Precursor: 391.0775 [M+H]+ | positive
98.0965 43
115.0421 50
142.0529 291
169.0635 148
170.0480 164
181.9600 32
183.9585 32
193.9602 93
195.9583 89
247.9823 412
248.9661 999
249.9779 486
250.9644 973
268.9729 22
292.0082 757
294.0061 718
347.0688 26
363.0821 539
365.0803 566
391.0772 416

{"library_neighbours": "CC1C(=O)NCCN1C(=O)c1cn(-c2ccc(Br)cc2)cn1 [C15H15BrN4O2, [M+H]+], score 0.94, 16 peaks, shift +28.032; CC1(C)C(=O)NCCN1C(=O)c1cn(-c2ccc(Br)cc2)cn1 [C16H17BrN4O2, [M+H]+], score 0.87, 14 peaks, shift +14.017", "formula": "C17H19BrN4O2", "fragments": "363.0821 C16H20BrN4O+, 292.0082 C12H11BrN3O+, 248.9661 C10H6BrN2O+", "smiles": "CC(C)C1C(=O)NCCN1C(=O)c1cn(-c2ccc(Br)cc2)cn1", "instrument": "Bruker timsTOF Pro 2", "collision_energy": "stepped 20/40/60 eV", "ccs": "189.3"}
